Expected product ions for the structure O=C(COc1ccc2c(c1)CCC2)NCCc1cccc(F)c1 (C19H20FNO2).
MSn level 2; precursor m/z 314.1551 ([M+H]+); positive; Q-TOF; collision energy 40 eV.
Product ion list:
mass/charge: 91.055,103.055,115.055,117.070,119.086,123.061,134.073,147.081
INTENSITY: 0.49,0.31,0.30,1.00,0.52,0.74,0.28,0.61
CCS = 180.2
